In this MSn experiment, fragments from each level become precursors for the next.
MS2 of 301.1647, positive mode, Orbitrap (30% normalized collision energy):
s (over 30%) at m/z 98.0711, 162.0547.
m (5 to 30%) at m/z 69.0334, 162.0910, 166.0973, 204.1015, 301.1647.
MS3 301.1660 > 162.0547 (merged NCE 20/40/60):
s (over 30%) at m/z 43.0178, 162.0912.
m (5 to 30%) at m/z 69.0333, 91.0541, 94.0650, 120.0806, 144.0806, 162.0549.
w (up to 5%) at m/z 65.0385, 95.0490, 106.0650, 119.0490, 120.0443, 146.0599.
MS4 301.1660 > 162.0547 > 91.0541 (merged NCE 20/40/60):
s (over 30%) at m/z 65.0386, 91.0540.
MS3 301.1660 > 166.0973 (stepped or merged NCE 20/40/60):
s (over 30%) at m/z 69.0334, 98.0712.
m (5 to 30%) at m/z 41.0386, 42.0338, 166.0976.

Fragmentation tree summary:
C16H21N4O2+ -(C7H13N3)-> C9H8NO2+ -(C2HNO2)-> C7H7+
C16H21N4O2+ -(C8H9NO)-> C8H12N3O+
How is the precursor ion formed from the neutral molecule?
[M+H]+
Composition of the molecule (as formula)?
C16H20N4O2
Annotated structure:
c1(C)nc(C)n(C(C)CC(=O)Nc2cccc(C(C)=O)c2)n1
